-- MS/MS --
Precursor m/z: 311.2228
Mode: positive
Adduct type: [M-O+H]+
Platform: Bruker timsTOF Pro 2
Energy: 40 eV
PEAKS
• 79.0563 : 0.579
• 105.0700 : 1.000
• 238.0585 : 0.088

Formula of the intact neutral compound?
C19H26N4O
Interpreted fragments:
105.0700 C8H9+
Seeing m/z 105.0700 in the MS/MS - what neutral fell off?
C11H18N4
Double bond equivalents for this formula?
9
Resolved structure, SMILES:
Cc1cc(CNC(=O)N2CC(C)(C)CC2c2ccccc2)n(C)n1
Give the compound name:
N-[(1,3-dimethyl-1H-pyrazol-5-yl)methyl]-4,4-dimethyl-2-phenylpyrrolidine-1-carboxamide
